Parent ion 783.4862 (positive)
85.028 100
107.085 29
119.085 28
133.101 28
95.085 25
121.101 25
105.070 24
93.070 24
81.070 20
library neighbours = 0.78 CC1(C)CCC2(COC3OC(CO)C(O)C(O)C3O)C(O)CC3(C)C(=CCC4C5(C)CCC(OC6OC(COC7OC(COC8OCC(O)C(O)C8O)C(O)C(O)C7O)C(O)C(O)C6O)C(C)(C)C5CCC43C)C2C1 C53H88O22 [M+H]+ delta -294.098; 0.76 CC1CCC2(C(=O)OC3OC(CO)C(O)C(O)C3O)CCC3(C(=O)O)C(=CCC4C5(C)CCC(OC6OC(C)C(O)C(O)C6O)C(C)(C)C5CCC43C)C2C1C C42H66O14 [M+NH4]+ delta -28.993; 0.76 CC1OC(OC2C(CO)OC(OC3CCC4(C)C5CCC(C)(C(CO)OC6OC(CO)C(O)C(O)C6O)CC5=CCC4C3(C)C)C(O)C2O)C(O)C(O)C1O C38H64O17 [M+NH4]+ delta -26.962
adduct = [M+H-H2O]+
formula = C42H72O14
groups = alcohol; glycoside; steroid-type tetracycle
smiles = CC(CCC(OC1OC(CO)C(O)C(O)C1OC1OC(CO)C(O)C(O)C1O)C(C)(C)O)C1CCC2(C)C3CC=C4C(CCC(O)C4(C)C)C3(C)C(O)CC12C
name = Mogroside II-A
instrument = Orbitrap ID-X
collision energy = NCE 60
